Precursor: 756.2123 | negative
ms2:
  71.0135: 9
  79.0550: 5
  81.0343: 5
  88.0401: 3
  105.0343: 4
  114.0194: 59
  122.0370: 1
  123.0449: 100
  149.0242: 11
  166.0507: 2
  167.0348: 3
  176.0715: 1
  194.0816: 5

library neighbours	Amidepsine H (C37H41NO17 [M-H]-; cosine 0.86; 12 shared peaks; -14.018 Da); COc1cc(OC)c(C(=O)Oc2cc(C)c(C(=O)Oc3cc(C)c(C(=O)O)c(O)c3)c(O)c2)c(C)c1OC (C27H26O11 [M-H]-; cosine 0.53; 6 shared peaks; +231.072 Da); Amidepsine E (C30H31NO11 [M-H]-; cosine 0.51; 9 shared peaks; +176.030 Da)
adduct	[M-H]-
neutral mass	757.2218
formula	C36H39NO17
fragments	194.0816 C10H12NO3-, 149.0242 C8H5O3-, 123.0449 C7H7O2-, 114.0194 C4H4NO3-, 105.0343 C7H5O-, 81.0343 C5H5O-, 79.0550 C6H7-, 71.0135 C3H3O2-
class	Tannins / Hydrolyzable tannins
smiles	COc1cc(C)c(C(=O)Oc2cc(C)c(C(=O)Oc3cc(C)c(C(=O)NC(C)C(=O)O)c(O)c3)c(OC3OC(CO)C(O)C(O)C3OC(C)=O)c2)c(O)c1
name	Amidepsine I
instrument	Orbitrap ID-X
collision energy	NCE 60%
